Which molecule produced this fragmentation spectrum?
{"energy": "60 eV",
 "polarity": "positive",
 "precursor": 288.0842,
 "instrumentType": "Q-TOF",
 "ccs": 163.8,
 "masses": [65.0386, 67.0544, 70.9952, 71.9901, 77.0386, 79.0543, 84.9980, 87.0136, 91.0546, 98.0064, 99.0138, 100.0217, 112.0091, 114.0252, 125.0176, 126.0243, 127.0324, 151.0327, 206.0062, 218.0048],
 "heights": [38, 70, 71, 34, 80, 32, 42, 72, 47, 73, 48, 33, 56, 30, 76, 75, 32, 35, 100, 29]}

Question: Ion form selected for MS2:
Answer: [M+H]+
Question: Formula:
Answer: C11H17N3O2S2
Question: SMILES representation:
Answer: C=CC1CCCCN1c1nc(C)c(S(N)(=O)=O)s1
